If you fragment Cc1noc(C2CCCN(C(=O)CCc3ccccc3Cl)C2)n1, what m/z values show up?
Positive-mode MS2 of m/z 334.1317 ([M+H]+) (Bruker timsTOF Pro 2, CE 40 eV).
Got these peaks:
+++ [> 30 %]: [103.0551 [C8H7+] 139.0318 [C8H8Cl+] 139.0875 [C7H11N2O+] 168.1140 [C8H14N3O+]]
++ [5–30 %]: [84.0812 [C5H10N+] 125.0160 [C7H6Cl+]]
CCS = 167.0
